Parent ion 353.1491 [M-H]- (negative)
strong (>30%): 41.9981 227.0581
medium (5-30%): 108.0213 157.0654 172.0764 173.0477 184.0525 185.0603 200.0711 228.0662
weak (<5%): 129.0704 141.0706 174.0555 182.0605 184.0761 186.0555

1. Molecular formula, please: C20H22N2O4
2. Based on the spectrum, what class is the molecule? Biphenyls and derivatives
3. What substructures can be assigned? amide; phenol; carbamate; benzene ring
4. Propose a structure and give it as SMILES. NC(=O)c1cccc(-c2cc(OC(=O)NC3CCCCC3)ccc2O)c1
5. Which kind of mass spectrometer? Orbitrap ID-X
6. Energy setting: 60% (normalized)
